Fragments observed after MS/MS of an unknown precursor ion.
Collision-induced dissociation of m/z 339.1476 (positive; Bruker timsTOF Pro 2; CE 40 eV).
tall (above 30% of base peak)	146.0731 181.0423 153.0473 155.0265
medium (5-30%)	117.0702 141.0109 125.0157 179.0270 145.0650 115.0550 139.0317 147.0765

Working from [M+H]+: M = 339.1476 - 1.0073 = 338.1403 Da.
Accurate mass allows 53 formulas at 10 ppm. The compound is C17H23ClN2O3 (+1.8 ppm, 7 rings plus double bonds).
Fragments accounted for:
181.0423 C10H10ClO+, loss of C7H14N2O2
179.0270 C10H8ClO+, loss of C7H16N2O2
155.0265 C8H8ClO+, loss of C9H16N2O2
153.0473 C9H10Cl+, loss of C8H14N2O3
145.0650 C10H9O+, loss of C7H15ClN2O2
141.0109 C7H6ClO+, loss of C10H18N2O2
139.0317 C8H8Cl+, loss of C9H16N2O3
125.0157 C7H6Cl+, loss of C10H18N2O3; chlorobenzyl
What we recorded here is 1-({5-chloro-2-[(oxolan-2-yl)methoxy]phenyl}methyl)-1,4-diazepan-5-one, with formula C17H23ClN2O3 and SMILES C1CCC(COc2ccc(Cl)cc2CN2CCNC(=O)CC2)O1.
